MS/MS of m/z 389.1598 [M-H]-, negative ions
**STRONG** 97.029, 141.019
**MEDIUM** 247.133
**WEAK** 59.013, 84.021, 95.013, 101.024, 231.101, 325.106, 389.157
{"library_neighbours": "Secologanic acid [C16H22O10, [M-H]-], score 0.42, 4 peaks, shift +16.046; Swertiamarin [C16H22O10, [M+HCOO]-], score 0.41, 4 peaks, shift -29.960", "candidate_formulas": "C21H26O7 (-2.0 ppm), C18H26N6S2 (+2.7 ppm), C13H28ClFN4O6 (-2.7 ppm), C16H30Cl2F2N2O2 (+4.7 ppm); 60 CHNOPSFCl formulas within 5 ppm", "formula": "C21H26O7", "fragments": "247.133 C15H19O3-; 141.019 C6H5O4-; 97.029 C5H5O2-", "np_class": "Terpenoids; Sesquiterpenoids", "smiles": "CC1(C)CCCC2(C)C1C(OC(=O)C=CC=CC(=O)O)C=C1COC(=O)C12O", "instrument": "Orbitrap ID-X", "collision_energy": "NCE 30%"}
